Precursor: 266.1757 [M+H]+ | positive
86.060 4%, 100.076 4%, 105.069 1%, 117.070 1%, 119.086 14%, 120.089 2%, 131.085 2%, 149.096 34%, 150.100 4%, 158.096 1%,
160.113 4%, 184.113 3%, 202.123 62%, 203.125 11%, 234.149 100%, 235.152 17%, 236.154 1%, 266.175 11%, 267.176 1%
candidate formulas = C8H23N7OS (-0.2 ppm), C12H24FNO4 (-1.9 ppm), C15H23NO3 (+2.4 ppm), C13H20FN5 (-7.0 ppm), C8H20FN7O2 (+8.2 ppm); 8 CHNOPSFCl formulas within 10 ppm
formula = C15H23NO3
diagnostic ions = 100.076 = methylene-morpholinium
smiles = COC(CN1CCOC(c2ccccc2C)C1)OC
instrument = Bruker timsTOF Pro 2
collision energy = 20 eV
ccs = 162.5
